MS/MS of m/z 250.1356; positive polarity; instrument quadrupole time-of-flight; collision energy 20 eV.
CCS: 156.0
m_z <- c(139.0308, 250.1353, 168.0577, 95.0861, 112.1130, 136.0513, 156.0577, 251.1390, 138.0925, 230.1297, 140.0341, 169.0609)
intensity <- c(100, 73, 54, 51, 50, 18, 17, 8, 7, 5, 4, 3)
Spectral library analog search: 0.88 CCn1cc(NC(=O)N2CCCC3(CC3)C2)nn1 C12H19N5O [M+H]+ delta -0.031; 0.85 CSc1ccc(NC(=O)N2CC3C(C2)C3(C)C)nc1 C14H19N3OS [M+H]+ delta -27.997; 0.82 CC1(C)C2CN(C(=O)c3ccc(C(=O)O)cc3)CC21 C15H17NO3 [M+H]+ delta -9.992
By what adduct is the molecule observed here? [M+H]+
Candidate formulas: C15H20ClN (-0.4 ppm), C13H16FN3O (+2.3 ppm), C16H15N3 (+6.9 ppm); 10 CHNOPSFCl formulas within 10 ppm
What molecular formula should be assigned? C13H16FN3O
Peak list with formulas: 230.1297 C13H16N3O+, 168.0577 C7H7FN3O+, 156.0577 C6H7FN3O+, 139.0308 C6H4FN2O+, 138.0925 C8H12NO+, 136.0513 C6H6N3O+, 112.1130 C7H14N+, 95.0861 C7H11+
Characteristic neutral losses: FH (hydrogen fluoride) to 230.1297
Total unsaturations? 7
In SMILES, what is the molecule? O=C(Nc1cccnc1F)N1CC2CCCCC21
Name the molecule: rac-(1R,6R)-N-(2-fluoropyridin-3-yl)-7-azabicyclo[4.2.0]octane-7-carboxamide
